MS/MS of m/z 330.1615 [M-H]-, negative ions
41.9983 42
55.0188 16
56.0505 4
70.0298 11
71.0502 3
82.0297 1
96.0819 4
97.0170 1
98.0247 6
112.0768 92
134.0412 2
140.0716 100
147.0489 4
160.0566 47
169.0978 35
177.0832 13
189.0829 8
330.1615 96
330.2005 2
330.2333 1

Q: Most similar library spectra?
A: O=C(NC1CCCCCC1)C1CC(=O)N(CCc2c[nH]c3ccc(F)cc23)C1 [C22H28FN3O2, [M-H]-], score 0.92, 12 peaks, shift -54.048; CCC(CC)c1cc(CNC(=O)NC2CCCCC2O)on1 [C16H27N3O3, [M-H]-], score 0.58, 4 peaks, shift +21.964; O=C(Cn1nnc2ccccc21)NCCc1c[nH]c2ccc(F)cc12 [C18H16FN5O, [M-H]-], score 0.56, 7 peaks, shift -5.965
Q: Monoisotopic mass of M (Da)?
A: 331.1696
Q: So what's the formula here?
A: C18H22FN3O2
Q: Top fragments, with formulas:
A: 177.0832 C10H10FN2-; 169.0978 C8H13N2O2-; 160.0566 C10H7FN-; 140.0716 C7H10NO2-; 112.0768 C6H10NO-; 70.0298 C3H4NO-; 55.0188 C3H3O-; 41.9983 CNO-
Q: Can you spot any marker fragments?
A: 41.9983 = cyanate
Q: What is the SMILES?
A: CC(C)NC(=O)C1CC(=O)N(CCc2c[nH]c3ccc(F)cc23)C1
Q: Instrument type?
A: Orbitrap ID-X, MSn scans merged into one pseudo-MS2
Q: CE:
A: merged NCE 20/40/45/60
